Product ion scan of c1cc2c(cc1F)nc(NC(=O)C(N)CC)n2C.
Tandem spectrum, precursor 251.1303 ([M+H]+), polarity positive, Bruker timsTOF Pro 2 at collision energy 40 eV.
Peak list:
**>30%** 166.078 [C8H9FN3+]
**5-30%** 151.055, 192.057 [C9H7FN3O+]
**<5%** 125.052, 149.051 [C8H6FN2+], 150.059 [C8H7FN2+], 177.034 [C8H4FN3O+], 206.109 [C11H13FN3+]
Collision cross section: 155.0
